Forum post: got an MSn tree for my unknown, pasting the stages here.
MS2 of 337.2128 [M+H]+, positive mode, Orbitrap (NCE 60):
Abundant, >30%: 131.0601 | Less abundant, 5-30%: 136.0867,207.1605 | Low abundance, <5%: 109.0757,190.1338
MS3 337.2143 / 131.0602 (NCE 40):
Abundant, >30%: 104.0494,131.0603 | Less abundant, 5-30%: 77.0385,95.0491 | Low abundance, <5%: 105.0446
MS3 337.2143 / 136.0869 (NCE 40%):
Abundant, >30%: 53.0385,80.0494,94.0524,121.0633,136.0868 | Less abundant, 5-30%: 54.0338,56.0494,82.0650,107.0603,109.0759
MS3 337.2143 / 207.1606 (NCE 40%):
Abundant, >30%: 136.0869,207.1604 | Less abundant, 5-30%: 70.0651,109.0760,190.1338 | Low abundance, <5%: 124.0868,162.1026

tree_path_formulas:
C19H25N6+, minus C11H18N4 gives C8H7N2+
C19H25N6+, minus C12H15N3 gives C7H10N3+
C19H25N6+, minus C8H6N2 gives C11H19N4+
Elemental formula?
C19H24N6
Report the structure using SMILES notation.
CCc1cc(N2CCC(NCc3ccc4nc[nH]c4c3)CC2)ncn1
